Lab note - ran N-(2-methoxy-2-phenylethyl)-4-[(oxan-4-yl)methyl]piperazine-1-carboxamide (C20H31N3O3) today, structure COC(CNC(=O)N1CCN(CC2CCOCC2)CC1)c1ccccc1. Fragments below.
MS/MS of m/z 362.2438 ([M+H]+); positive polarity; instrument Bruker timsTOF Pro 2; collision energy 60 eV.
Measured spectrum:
> 30 %: m/z 99.0806 [C6H11O+] 81.0698 [C6H9+] 69.0700 [C5H9+]
5–30 %: m/z 185.1650 [C10H21N2O+] 128.0500 [C9H6N+] 79.0540 [C6H7+] 99.0918 [C5H11N2+] 87.0915 [C4H11N2+] 70.0650 [C4H8N+] 142.1216 [C8H16NO+] 118.0649 [C8H8N+] 84.0679 [C4H8N2+] 77.0386 [C6H5+]
≤ 5 %: m/z 97.0649 [C6H9O+] 97.0756 [C5H9N2+] 113.0708 [C5H9N2O+] 83.0598 [C4H7N2+] 67.0539 [C5H7+] 103.0553 [C8H7+] 91.0542 [C7H7+]
CCS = 186.9
